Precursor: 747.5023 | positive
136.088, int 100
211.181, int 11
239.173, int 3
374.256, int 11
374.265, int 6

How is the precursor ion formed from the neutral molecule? [2M+H]+
Calculate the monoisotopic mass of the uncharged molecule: 373.2478
State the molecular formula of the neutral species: C20H31N5O2
MS2 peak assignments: 374.256 C20H32N5O2+, 211.181 C12H23N2O+, 136.088 C7H10N3+
Resolved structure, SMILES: Cn1ncc2c1CCNC2C(=O)N1CCC(NC(=O)CC2CCCC2)CC1
Which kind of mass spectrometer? Bruker timsTOF Pro 2
Energy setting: 60 eV
Collision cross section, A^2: 265.2
